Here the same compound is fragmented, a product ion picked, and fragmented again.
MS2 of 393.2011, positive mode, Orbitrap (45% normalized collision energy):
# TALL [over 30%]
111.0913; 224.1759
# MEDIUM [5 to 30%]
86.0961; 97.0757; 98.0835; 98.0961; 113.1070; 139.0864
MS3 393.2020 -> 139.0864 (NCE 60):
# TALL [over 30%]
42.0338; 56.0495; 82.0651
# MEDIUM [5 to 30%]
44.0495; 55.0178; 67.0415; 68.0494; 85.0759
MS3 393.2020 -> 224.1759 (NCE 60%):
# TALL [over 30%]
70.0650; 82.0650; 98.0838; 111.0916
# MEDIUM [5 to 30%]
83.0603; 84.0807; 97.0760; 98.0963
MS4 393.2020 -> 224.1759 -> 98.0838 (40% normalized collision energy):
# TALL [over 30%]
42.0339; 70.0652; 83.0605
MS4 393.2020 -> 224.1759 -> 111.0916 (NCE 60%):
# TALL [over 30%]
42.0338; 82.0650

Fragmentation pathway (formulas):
C19H26N6NaO2+ -(C12H15N4NaO)-> C7H11N2O+
C19H26N6NaO2+ -(C7H4N3NaO)-> C12H22N3O+ -(C7H12NO)-> C5H10N2+
C19H26N6NaO2+ -(C7H4N3NaO)-> C12H22N3O+ -(C6H11NO)-> C6H11N2+
Ionized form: [M+Na]+
Which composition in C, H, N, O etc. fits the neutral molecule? C19H26N6O2
Can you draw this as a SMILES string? O=C(CN1CCN(Cc2nc(-c3ccccn3)no2)CC1)N1CCCCC1
